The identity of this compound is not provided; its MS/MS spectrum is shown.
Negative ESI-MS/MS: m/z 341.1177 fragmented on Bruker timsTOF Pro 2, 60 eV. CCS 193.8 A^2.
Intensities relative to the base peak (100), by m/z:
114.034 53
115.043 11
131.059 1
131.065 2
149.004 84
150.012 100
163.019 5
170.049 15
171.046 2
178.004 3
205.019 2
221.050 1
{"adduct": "[M-H]-", "formula": "C18H19ClN4O", "name": "6-chloro-N-({5H,6H,7H,8H-imidazo[1,2-a]pyridin-7-yl}methyl)-N-methyl-1H-indole-2-carboxamide", "smiles": "CN(CC1CCn2ccnc2C1)C(=O)c1cc2ccc(Cl)cc2[nH]1"}
